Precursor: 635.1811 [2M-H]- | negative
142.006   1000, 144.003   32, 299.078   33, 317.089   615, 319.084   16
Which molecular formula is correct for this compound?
C14H17ClF2N2O2
What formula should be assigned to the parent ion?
C28H33Cl2F4N4O4-
Instrument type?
Bruker timsTOF Pro 2
Collision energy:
60 eV
Collision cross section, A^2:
237.9
